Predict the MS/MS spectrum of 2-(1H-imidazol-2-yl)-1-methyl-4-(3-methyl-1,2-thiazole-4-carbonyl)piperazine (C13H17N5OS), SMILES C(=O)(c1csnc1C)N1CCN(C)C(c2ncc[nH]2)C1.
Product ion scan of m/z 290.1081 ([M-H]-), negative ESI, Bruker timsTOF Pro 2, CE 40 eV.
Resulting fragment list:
HIGH (> 30 %): m/z 122.0725 [C6H8N3-] / 165.1147 [C8H13N4-]
MID (5–30 %): m/z 98.0064 [C4H4NS-] / 107.0496 / 149.0177 [C7H5N2S-] / 190.0431 [C9H8N3S-] / 290.1069 [C13H16N5OS-]
LOW (≤ 5 %): m/z 80.0383 [C4H4N2-]
